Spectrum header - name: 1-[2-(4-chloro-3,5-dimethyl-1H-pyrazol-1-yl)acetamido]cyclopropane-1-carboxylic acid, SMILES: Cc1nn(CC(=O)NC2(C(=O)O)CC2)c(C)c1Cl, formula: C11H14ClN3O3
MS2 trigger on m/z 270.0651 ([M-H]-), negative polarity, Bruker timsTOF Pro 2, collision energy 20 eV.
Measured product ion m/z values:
small (0-5%): 169.0163 [C7H6ClN2O-]
medium (5-30%): 129.0232 [C5H6ClN2-]
large (30-100%): 100.0400 [C4H6NO2-], 143.0381 [C6H8ClN2-], 226.0751 [C10H13ClN3O-], 270.0653 [C11H13ClN3O3-]
CCS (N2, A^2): 164.7
